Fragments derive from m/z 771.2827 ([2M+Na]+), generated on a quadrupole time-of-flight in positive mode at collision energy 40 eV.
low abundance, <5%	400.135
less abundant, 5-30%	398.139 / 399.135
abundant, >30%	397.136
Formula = C20H23FN2O2S
Precursor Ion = C40H46F2N4NaO4S2+
